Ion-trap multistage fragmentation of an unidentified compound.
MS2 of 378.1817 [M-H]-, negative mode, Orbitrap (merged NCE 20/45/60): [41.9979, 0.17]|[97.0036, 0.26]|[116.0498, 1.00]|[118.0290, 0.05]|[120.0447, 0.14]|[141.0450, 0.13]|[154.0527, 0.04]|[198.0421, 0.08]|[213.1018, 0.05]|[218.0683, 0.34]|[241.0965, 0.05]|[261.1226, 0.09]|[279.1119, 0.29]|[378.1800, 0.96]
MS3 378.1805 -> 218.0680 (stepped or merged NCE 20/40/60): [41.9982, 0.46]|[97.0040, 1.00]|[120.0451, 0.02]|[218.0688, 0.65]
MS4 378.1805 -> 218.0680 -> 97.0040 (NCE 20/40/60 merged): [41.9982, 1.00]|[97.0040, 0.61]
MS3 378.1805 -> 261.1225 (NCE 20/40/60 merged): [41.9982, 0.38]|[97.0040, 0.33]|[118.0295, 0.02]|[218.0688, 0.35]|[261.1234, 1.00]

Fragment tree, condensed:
C22H24N3O3- -(C11H14N)-> C11H10N2O3-
C22H24N3O3- -(C8H7N)-> C14H17N2O3-
Which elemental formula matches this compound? C22H25N3O3
Putative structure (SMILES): COc1ccc(CNC(=O)C(NC(=O)c2cc3ccccc3[nH]2)C(C)C)cc1
So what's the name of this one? EiM08-08769
